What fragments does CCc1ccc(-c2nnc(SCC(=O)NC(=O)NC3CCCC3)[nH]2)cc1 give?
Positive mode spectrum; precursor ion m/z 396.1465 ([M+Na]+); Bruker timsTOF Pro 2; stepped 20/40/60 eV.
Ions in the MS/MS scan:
# large
268.052 [C12H11N3NaOS+], 311.060 [C15H11N4O2S+], 396.149 [C18H23N5NaO2S+]
# medium
285.075, 311.053
# small
91.055 [C7H7+], 131.062, 133.066, 218.071, 218.081, 246.072 [C12H12N3OS+], 269.049 [C13H9N4OS+], 270.049, 285.072, 285.083, 312.048, 313.055
